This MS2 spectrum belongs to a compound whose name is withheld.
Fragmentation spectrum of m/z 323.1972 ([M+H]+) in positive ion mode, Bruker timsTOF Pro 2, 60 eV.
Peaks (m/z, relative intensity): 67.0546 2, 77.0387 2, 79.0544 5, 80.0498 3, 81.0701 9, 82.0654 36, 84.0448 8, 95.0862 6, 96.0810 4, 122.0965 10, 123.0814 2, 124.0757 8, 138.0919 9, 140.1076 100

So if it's [M+H]+, the molecule itself is 323.1972 - 1.0073 = 322.1899 Da.
Got 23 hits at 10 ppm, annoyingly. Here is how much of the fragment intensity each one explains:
C10H26N8O2S -0.1 ppm, 99%
C17H26N2O4 +2.1 ppm, 100%
C18H22N6 -2.1 ppm, 99%
C15H23FN6O -5.6 ppm, 100%
C17H27ClN4 -7.8 ppm, 99%
Tied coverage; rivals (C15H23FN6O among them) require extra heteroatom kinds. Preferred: C17H26N2O4, +2.1 ppm, RDBE 6.
My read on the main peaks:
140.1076 C8H14NO+, loss of C9H13NO3
138.0919 C8H12NO+, loss of C9H15NO3
122.0965 C8H12N+, loss of C9H15NO4
82.0654 C5H8N+, loss of C12H19NO4
81.0701 C6H9+, loss of C11H18N2O4
Formula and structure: C17H26N2O4; Cc1noc(C)c1C(C)CC(=O)N1CCCCC1CCC(=O)O
